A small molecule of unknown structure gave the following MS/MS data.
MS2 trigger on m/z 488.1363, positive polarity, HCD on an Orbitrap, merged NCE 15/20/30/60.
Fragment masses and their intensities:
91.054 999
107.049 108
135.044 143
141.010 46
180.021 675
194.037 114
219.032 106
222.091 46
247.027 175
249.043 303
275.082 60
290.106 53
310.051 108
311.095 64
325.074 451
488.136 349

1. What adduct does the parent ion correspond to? [M+H]+
2. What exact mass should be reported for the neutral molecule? 487.1299
3. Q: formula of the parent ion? C27H23ClN3O4+
4. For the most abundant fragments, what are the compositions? 249.043 C12H10ClN2O2+; 247.027 C12H8ClN2O2+; 135.044 C8H7O2+; 107.049 C7H7O+; 91.054 C7H7+
5. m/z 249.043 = C12H10ClN2O2+
6. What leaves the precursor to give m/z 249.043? C15H13NO2
7. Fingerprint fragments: 91.054 = benzyl/tropylium
8. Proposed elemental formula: C27H22ClN3O4
9. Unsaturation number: 18
10. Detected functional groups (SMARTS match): carboxylic acid, amide, benzene ring, pyrazole, aryl chloride
11. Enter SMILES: Cn1nc(C(=O)N(Cc2ccccc2)Cc2ccc(C(=O)O)cc2)c2c1-c1cc(Cl)ccc1OC2
12. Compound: Nidufexor
